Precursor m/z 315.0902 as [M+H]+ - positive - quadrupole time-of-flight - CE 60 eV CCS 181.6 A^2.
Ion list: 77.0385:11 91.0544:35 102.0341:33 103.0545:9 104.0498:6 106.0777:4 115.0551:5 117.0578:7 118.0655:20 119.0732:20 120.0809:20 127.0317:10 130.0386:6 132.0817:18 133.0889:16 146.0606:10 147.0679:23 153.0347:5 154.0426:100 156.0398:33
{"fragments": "154.0426 C8H9ClN+; 102.0341 C7H4N+; 91.0544 C7H7+", "formula": "C17H15ClN2O2", "rdbe": "11", "smiles": "Cc1cc(Cl)cc(C)c1NC(=O)COc1ccc(C#N)cc1"}
